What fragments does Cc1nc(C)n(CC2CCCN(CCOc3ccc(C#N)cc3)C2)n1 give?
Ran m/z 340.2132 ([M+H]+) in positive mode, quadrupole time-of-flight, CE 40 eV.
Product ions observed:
71.073:2[C4H9N+] 82.065:4[C5H8N+] 96.081:3[C6H10N+] 97.089:8[C6H11N+] 110.097:12[C7H12N+] 125.121:5[C8H15N+] 146.061:8[C9H8NO+] 189.103:100[C11H13N2O+] 243.149:31[C15H19N2O+] 340.214:2[C19H26N5O+]
